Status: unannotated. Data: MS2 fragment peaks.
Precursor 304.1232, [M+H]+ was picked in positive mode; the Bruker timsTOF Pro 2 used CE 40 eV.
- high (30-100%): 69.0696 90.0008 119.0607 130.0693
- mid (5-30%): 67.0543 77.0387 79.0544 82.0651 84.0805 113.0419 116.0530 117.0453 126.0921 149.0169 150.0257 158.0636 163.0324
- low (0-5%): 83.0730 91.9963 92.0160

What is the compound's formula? C14H17N5OS
Output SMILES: O=C(CSc1nnnn1-c1ccccc1)NC1CCCC1
What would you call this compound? N-cyclopentyl-2-[(1-phenyl-1H-1,2,3,4-tetrazol-5-yl)sulfanyl]acetamide
